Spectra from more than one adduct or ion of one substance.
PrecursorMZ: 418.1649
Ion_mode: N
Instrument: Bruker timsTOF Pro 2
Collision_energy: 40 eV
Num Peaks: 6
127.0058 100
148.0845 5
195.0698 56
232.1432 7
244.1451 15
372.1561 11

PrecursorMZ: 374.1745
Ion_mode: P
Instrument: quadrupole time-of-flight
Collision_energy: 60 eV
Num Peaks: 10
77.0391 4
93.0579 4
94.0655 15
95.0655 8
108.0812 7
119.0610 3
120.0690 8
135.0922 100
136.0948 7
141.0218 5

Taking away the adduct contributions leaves 373.1667 from 418.1649 as [M+HCOO]-, 373.1672 from 374.1745 as [M+H]+.
formula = C19H24ClN5O
fragments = from the [M+H]+ precursor, 141.0218 C6H6ClN2+; 135.0922 C8H11N2+; 120.0690 C7H8N2+; 108.0812 C7H10N+; 94.0655 C6H8N+
smiles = Cn1cc2c(n1)CCCC2NC(=O)C1CCN(c2ccc(Cl)cn2)CC1
